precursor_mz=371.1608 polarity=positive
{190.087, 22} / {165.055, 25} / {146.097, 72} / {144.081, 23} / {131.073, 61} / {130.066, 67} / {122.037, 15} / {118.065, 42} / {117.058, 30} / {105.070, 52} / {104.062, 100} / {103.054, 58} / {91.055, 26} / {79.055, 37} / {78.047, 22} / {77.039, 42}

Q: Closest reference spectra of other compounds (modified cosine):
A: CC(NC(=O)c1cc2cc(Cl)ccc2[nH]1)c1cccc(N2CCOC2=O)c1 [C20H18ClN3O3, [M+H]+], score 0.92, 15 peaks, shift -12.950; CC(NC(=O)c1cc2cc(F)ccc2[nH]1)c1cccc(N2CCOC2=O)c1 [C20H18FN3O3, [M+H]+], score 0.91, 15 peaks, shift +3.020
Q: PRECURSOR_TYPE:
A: [M+H]+
Q: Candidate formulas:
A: C13H22N8O3S (-0.1 ppm), C20H28ClFOS (+0.5 ppm), C20H22N2O5 (+1.8 ppm), C10H20F2N8O5 (+2.8 ppm), C9H23F4N6O3P (+8.1 ppm); 89 CHNOPSFCl formulas within 10 ppm
Q: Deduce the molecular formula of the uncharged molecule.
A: C20H22N2O5
Q: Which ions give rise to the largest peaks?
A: 146.097 C10H12N+; 130.066 C9H8N+; 104.062 C8H8+
Q: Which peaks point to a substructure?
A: 91.055 = benzyl/tropylium, 77.039 = phenyl
Q: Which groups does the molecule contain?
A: amide, methoxy, carbamate, benzene ring
Q: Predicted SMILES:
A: COc1ccc(OC)c(C(=O)NC(C)c2ccc(N3CCOC3=O)cc2)c1
Q: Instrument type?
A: Bruker timsTOF Pro 2
Q: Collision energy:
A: 60 eV
Q: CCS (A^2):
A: 194.4
